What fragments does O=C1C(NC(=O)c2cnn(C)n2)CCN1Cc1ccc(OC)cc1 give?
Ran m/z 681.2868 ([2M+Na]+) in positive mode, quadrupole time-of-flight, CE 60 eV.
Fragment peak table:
**high [30-100%]** 352.1384 [C16H19N5NaO3+]
**mid [5-30%]** 121.0660 [C8H9O+], 151.0990 [C7H11N4+]
**low [0-5%]** 82.0664 [C5H8N+]
CCS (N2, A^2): 260.1
